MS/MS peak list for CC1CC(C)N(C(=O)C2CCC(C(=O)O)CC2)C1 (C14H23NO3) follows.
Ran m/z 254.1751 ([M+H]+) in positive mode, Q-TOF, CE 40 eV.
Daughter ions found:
DOMINANT [over 30%]: 81.0697 [C6H9+] | INTERMEDIATE [5 to 30%]: 79.0538 [C6H7+] 83.0848 [C6H11+] 100.1122 [C6H14N+] 109.0649 [C7H9O+] 138.0925 [C8H12NO+] 254.1762 [C14H24NO3+] | MINOR [up to 5%]: 107.0508 [C7H7O+]
CCS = 161.4
